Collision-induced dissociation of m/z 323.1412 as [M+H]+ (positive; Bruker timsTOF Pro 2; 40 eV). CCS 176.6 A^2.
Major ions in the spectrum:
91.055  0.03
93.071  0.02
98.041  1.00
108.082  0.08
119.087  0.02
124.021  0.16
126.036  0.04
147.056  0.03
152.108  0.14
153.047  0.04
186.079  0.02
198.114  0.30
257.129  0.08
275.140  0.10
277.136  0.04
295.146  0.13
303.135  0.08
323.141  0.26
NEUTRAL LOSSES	CO (carbon monoxide) to 295.146
FORMULA	C16H19FN2O4
SMILES	O=C(O)C1CCC(C2CCN(C(=O)c3ccncc3F)CC2)O1
